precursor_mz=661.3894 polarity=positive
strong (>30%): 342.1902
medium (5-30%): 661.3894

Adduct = [2M+Na]+
Formula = C16H25N5O2
Fragments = 342.1902 C16H25N5NaO2+
Instrument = Bruker timsTOF Pro 2
Collision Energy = stepped 20/40/60 eV
Ccs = 281.2
